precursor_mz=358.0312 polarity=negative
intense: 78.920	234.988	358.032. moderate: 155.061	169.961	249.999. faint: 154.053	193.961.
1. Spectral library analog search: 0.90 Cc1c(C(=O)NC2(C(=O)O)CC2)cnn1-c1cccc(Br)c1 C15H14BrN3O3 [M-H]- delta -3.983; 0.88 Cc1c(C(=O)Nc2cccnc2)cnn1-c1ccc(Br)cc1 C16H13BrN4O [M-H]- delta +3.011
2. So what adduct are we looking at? [M-H]-
3. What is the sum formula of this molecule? C15H14BrN5O
4. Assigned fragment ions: 249.999 C10H9BrN3-, 234.988 C10H8BrN2-, 155.061 C10H7N2-, 154.053 C10H6N2-, 78.920 Br-
5. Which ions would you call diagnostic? 78.920 = bromide
6. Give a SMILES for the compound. Cc1c(C(=O)Nc2cnn(C)c2)cnn1-c1cccc(Br)c1
7. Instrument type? Bruker timsTOF Pro 2
8. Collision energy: stepped 20/40/60 eV
9. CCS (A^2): 183.5
